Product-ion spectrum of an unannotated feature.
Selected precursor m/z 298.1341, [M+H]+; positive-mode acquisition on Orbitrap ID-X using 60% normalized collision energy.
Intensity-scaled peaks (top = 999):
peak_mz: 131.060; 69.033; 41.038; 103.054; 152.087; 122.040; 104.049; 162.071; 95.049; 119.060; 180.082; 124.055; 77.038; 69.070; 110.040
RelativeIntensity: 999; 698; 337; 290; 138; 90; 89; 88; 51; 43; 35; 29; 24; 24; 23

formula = C17H16FN3O
rdbe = 11
groups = amide, benzene ring, pyrazole, aryl fluoride
smiles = c1(NC(=O)C(C)Cn2ncc3ccccc32)ccc(F)cc1
